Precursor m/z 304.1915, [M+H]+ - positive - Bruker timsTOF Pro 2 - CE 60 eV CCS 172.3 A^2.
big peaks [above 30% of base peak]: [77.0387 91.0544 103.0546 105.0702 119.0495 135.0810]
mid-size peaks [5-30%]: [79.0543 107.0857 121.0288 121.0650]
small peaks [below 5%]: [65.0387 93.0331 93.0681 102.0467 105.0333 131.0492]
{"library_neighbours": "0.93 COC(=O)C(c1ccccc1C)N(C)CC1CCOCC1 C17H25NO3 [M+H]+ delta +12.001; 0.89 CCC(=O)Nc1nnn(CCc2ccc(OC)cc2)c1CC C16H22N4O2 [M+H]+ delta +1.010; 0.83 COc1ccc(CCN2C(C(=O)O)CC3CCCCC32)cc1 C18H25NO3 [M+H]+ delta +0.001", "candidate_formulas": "C15H26FNO4 (-1.2 ppm), C18H25NO3 (+2.6 ppm), C13H26ClN5O (+5.4 ppm), C15H29NO3S (-8.5 ppm), C13H23F2N5O (-9.4 ppm); 12 CHNOPSFCl formulas within 10 ppm", "formula": "C18H25NO3", "fragments": "135.0810 C9H11O+; 121.0650 C8H9O+; 119.0495 C8H7O+; 105.0702 C8H9+; 103.0546 C8H7+; 91.0544 C7H7+; 79.0543 C6H7+; 77.0387 C6H5+", "rdbe": "7", "smiles": "COC(=O)C(c1ccccc1C)N1CCC2OCCCC2C1"}
